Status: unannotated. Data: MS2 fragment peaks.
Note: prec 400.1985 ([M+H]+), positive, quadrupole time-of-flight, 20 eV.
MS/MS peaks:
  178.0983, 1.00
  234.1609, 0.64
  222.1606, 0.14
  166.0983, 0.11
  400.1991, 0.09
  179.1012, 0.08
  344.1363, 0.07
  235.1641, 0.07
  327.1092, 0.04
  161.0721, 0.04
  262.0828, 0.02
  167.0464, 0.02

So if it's [M+H]+, the molecule itself is 400.1985 - 1.0073 = 399.1912 Da.
At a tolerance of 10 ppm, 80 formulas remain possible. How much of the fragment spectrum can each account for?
C15H28F3N5O2S -0.9 ppm, 100%
C11H27FN9O4P +1.1 ppm, 100%
C20H25N5O4 +1.4 ppm, 100%
Tie-break: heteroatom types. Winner C20H25N5O4 (+1.4 ppm, RDBE 11); runner-up C15H28F3N5O2S needs more element kinds.
Subformula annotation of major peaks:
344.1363 C16H18N5O4+, loss of butene (C4H8)
327.1092 C16H15N4O4+, loss of C4H11N
234.1609 C13H20N3O+, loss of C7H6N2O3
222.1606 C12H20N3O+, loss of C8H6N2O3
178.0983 C9H12N3O+, loss of C11H14N2O3
166.0983 C8H12N3O+, loss of C12H14N2O3
161.0721 C9H9N2O+, loss of C11H17N3O3
We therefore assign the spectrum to Cn1cc(C2C(CNC(=O)c3cncc(C(=O)O)c3)CC(=O)N2C(C)(C)C)cn1, a compound of formula C20H25N5O4.
